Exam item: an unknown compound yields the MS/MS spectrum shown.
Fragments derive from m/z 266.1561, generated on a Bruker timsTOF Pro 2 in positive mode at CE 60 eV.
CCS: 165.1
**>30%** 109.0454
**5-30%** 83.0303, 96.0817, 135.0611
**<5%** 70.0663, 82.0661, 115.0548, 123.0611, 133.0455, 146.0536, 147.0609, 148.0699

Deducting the [M+H]+ adduct from the precursor gives 266.1561 - 1.0073 = 265.1488 Da.
Mass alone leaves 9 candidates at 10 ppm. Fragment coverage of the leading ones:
C15H20FNO2 +3.8 ppm, 84%
C18H19NO +8.1 ppm, 3%
C8H17F2N7O +9.7 ppm, 13%
Result: C15H20FNO2 explains the most MS/MS signal at +3.8 ppm, RDBE 6.
With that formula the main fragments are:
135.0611 C9H8F+, loss of C6H13NO2
133.0455 C9H6F+, loss of C6H15NO2
109.0454 C7H6F+, loss of C8H15NO2; fluorobenzyl
96.0817 C6H10N+, loss of C9H11FO2
Cleavage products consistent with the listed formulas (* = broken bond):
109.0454 *Cc1ccc(F)cc1
Confirmed: O=C(O)CCN1CCC(Cc2ccc(F)cc2)CC1 (C15H20FNO2).
